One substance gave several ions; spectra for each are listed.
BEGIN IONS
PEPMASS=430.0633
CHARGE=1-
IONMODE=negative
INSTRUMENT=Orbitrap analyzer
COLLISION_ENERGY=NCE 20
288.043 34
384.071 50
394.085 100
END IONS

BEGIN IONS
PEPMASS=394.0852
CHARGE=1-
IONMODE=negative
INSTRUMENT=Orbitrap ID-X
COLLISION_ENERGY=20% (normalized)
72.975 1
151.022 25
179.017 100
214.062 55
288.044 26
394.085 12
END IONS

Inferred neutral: 395.0939 from 430.0633 as [M+Cl]-; 395.0925 from 394.0852 as [M-H]-
1. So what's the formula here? C20H17N3O4S
2. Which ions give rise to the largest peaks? from the [M-H]- precursor, 179.017 C9H7O2S-, 151.022 C8H7OS-
3. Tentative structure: Cn1c(COc2ccc(CC3SC(=O)NC3=O)cc2)nc2ccccc2c1=O
4. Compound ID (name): Balaglitazone
